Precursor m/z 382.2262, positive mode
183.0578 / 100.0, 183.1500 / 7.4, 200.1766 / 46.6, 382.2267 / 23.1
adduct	[M+H]+
formula	C20H32ClN3O2
fragments	200.1766 C10H22N3O+, 183.1500 C10H19N2O+, 183.0578 C10H12ClO+
smiles	CCCNC(=O)CN1CCC(NC(C)c2cc(C)c(OC)c(Cl)c2)CC1
instrument	Bruker timsTOF Pro 2
collision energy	20 eV
ccs	197.4
